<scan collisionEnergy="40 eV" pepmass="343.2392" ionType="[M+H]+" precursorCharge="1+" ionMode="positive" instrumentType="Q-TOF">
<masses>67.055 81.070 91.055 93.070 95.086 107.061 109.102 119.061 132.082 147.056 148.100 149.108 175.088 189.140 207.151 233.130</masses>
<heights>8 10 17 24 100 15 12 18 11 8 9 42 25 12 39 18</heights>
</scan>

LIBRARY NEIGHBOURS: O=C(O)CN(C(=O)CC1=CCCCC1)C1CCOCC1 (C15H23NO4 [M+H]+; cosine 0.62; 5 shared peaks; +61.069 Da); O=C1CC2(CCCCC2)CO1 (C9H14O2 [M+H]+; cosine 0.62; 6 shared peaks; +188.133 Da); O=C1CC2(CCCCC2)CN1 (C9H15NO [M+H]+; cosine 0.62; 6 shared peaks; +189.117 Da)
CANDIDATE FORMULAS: C19H35O3P (-1.3 ppm), C21H30N2O2 (+3.5 ppm), C18H34ClF3 (+5.3 ppm); 20 CHNOPSFCl formulas within 10 ppm
FORMULA: C21H30N2O2
PRECURSOR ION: C21H31N2O2+
SMILES: C1(C)CN(c2ccccc2NC(=O)CC(C2CC2)C2CC2)CC(C)O1
